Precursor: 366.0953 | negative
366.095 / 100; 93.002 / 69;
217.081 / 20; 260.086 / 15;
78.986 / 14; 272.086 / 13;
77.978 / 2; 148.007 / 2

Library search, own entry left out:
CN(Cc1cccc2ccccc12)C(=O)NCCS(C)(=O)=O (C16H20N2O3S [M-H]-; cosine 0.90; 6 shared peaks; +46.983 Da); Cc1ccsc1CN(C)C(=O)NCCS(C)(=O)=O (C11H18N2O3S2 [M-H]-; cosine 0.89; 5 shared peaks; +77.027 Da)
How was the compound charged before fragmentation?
[M-H]-
Write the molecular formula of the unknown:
C16H21N3O3S2
Identify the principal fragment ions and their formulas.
272.086 C14H14N3OS-, 260.086 C13H14N3OS-, 217.081 C12H13N2S-, 93.002 C2H5O2S-, 78.986 CH3O2S-
Assigned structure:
CS(=O)(=O)CCNC(=O)N1CCC(c2nc3ccccc3s2)CC1
Instrument:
Bruker timsTOF Pro 2
CE:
20 eV
Collision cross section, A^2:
193.5
